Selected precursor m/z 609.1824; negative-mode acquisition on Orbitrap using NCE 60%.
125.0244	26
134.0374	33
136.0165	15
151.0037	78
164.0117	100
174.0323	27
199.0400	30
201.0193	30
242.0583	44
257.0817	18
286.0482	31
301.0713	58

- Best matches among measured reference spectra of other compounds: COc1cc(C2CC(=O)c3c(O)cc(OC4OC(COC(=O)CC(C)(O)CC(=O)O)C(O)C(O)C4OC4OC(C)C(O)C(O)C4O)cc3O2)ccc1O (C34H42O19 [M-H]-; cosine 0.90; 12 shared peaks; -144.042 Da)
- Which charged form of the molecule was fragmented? [M-H]-
- Neutral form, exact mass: 610.1898
- Composition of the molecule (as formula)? C28H34O15
- What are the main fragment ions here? 301.0713 C16H13O6-, 164.0117 C8H4O4-, 151.0037 C7H3O4-
- What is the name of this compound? hesperidin
- Please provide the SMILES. COc1ccc(C2CC(=O)c3c(O)cc(OC4OC(COC5OC(C)C(O)C(O)C5O)C(O)C(O)C4O)cc3O2)cc1O
- Family-level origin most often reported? Rutaceae
